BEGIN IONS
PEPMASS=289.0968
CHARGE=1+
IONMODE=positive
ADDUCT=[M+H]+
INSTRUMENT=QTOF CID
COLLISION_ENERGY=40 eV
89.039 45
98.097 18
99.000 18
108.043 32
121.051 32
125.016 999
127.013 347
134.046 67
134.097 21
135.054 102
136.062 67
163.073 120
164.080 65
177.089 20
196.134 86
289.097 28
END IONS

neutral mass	288.0890
candidate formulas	C13H13ClN6 (+1.7 ppm), C12H18Cl2N4 (-4.6 ppm), C9H20O8S (+5.7 ppm), C17H17ClO2 (-7.6 ppm); 47 CHNOPSFCl formulas within 10 ppm
formula	C13H13ClN6
fragments	164.080 C6H8N6+; 163.073 C6H7N6+; 136.062 C5H6N5+; 135.054 C5H5N5+; 134.046 C5H4N5+; 125.016 C7H6Cl+; 121.051 C5H5N4+; 89.039 C7H5+
diagnostic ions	136.062 = protonated adenine; 125.016 = chlorobenzyl
rdbe	10
smiles	CN(Cc1ccc(Cl)cc1)c1nc(N)nc2nc[nH]c12
